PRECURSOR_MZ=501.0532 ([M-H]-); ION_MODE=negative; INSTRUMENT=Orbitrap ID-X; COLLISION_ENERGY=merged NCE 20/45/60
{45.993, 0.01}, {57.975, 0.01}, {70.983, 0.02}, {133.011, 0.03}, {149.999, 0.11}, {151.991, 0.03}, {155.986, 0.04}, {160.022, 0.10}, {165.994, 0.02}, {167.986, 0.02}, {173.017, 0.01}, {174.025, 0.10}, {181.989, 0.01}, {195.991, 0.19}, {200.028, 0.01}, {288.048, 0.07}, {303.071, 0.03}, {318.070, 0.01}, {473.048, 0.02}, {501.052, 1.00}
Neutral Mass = 502.0615
Formula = C24H15ClN6O3S
Precursor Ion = C24H14ClN6O3S-
Fragments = 160.022 C9H6NS-; 155.986 C6H3ClNO2-
Smiles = O=c1c(N=Nc2ccc(Cl)c([N+](=O)[O-])c2)c(-c2ccccc2)[nH]n1-c1nc(-c2ccccc2)cs1
